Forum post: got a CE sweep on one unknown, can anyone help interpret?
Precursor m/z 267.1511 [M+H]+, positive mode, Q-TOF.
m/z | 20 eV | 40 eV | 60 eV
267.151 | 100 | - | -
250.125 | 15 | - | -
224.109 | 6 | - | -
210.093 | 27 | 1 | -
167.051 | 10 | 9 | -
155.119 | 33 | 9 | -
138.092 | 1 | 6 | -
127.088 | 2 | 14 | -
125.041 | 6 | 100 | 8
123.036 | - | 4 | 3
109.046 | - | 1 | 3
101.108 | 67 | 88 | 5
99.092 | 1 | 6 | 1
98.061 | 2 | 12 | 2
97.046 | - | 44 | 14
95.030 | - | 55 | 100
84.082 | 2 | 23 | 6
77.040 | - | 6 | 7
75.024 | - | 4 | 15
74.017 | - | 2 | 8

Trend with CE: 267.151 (C14H20FN2O2+) dominant early, 95.030 (C6H4F+) dominant late.
Fragment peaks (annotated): 250.125 C14H17FNO2+; 210.093 C11H13FNO2+; 167.051 C9H8FO2+; 155.119 C8H15N2O+; 127.088 C6H11N2O+; 125.041 C7H6FO+; 101.108 C5H13N2+; 98.061 C5H8NO+. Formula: C14H19FN2O2. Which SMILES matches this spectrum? CC1CN(C(=O)CCOc2ccc(F)cc2)CCN1. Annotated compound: 3-(4-fluorophenoxy)-1-(3-methylpiperazin-1-yl)propan-1-one.
